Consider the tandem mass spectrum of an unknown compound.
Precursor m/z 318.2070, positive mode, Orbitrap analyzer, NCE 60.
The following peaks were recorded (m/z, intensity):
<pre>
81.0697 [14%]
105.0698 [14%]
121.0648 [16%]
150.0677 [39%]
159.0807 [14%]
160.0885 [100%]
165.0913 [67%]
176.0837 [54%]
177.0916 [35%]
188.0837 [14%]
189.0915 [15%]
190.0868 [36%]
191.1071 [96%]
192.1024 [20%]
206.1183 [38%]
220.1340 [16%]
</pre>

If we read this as [M+H]+, the neutral should be 318.2070 - 1.0073 = 317.1997 Da.
6 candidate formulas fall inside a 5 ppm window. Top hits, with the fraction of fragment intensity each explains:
C12H27N7OS -0.2 ppm, 74%
C19H27NO3 +2.0 ppm, 100%
C14H28ClN5O +4.7 ppm, 75%
Going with C19H27NO3 here - most fragments fit it, +2.0 ppm off, RDBE 7.
MS2 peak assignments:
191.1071 C12H15O2+, loss of C7H13NO
176.0837 C11H12O2+, loss of C8H16NO
165.0913 C10H13O2+, loss of C9H15NO
160.0885 C11H12O+, loss of C8H16NO2
150.0677 C9H10O2+, loss of C10H18NO
Structural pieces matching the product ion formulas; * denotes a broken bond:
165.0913 *CCc1cc(OC)c(OC)cc1*
150.0677 *Cc1cc(OC)c(OC)cc1*
Which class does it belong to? Tetrahydroisoquinolines
The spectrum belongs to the C19H27NO3 compound COc1cc2c(cc1OC)C1CC(=O)C(CC(C)C)CN1CC2.
